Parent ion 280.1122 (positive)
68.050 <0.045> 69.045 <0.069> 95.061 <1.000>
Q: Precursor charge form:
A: [M+H]+
Q: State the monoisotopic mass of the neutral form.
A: 279.1041
Q: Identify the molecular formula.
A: C13H17N3O2S
Q: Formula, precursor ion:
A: C13H18N3O2S+
Q: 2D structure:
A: CCc1ccccc1S(=O)(=O)NC(C)c1cc[nH]n1
Q: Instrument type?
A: Bruker timsTOF Pro 2
Q: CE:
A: stepped 20/40/60 eV
Q: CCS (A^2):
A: 235.3
